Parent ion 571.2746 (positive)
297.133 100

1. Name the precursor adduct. [2M+Na]+
2. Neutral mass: 274.1430
3. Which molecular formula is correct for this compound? C14H18N4O2
4. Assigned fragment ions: 297.133 C14H18N4NaO2+
5. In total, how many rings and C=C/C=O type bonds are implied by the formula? 8
6. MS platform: Bruker timsTOF Pro 2
7. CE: 20 eV
8. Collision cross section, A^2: 254.8
